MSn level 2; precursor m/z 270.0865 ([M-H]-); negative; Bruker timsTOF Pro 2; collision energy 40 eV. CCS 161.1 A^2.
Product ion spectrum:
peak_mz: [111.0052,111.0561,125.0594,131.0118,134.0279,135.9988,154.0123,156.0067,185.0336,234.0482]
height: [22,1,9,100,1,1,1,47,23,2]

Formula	C12H12F3N3O
Smiles	CC(C)c1nnc(NCc2cc(F)c(F)c(F)c2)o1
